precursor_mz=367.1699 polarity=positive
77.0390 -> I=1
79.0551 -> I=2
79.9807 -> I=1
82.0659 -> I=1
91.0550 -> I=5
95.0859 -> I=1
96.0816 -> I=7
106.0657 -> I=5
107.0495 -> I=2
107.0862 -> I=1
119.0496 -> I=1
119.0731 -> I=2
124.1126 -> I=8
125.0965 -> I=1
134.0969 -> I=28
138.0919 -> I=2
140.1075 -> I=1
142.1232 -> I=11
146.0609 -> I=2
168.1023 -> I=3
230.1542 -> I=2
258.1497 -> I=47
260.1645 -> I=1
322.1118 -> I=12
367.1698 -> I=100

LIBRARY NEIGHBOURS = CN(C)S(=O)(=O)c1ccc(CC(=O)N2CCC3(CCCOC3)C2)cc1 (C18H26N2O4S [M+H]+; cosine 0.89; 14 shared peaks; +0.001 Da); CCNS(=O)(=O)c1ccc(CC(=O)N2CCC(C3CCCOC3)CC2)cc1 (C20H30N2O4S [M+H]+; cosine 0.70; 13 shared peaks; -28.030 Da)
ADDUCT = [M+H]+
FORMULA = C18H26N2O4S
NEUTRAL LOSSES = C2H7N (dimethylamine or ethylamine) to 322.1118
NAME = N-ethyl-4-(2-{7-oxa-2-azaspiro[4.5]decan-2-yl}-2-oxoethyl)benzene-1-sulfonamide
SMILES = CCNS(=O)(=O)c1ccc(CC(=O)N2CCC3(CCCOC3)C2)cc1
INSTRUMENT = Bruker timsTOF Pro 2
COLLISION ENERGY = 20/40/60 eV combined
